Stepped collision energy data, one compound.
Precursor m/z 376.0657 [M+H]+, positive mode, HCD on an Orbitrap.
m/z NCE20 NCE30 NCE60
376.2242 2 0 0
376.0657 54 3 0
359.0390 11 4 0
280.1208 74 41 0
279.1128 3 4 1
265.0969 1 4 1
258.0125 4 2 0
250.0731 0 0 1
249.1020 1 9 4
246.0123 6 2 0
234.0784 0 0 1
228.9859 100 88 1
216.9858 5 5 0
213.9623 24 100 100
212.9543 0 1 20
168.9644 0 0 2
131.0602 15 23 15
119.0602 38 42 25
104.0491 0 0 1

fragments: 359.0390 C17H16BrN2O2+, 280.1208 C17H16N2O2+, 228.9859 C9H10BrO2+, 212.9543 C8H6BrO2+, 131.0602 C8H7N2+, 119.0602 C7H7N2+
formula: C17H18BrN3O2
smiles: COc1cc(Br)cc(CNCc2nc3ccccc3[nH]2)c1OC
